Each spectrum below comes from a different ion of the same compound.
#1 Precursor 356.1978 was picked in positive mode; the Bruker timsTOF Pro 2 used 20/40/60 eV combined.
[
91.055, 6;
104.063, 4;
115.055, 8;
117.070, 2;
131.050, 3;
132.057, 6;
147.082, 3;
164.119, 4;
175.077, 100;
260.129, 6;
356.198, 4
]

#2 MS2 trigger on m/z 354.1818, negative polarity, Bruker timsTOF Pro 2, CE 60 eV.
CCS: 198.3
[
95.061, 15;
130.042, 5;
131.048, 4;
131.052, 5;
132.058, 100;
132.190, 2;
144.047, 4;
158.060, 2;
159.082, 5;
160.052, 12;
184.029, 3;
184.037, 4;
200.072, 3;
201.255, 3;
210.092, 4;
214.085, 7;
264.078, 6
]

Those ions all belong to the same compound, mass 355.1905 from 356.1978 as [M+H]+; 355.1891 from 354.1818 as [M-H]-.
Which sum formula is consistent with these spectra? C20H25N3O3. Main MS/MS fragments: from the [M-H]- precursor, 160.052 C8H6N3O-; 159.082 C11H11O-; 132.058 C7H6N3-; 131.052 C9H7O-; 95.061 C5H7N2-. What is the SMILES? COc1ccc(C(=O)NC2CCOC2c2cn(C)nc2C)cc1C1CC1.
